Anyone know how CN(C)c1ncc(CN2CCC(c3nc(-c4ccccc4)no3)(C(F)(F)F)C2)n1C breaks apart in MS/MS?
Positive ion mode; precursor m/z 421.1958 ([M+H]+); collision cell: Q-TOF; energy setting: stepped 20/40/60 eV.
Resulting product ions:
strong (>30%): 126.1029 138.1031 421.1972
medium (5-30%): 110.0817 111.0798 124.0873 131.0607 296.1007
weak (<5%): 95.0609 96.0562 150.0528 167.1295
